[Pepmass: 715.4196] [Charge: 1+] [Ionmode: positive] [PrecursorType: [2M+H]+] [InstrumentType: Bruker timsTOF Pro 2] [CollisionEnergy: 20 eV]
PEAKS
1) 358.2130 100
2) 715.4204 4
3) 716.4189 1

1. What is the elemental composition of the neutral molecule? C20H27N3O3
2. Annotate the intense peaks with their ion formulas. 358.2130 C20H28N3O3+
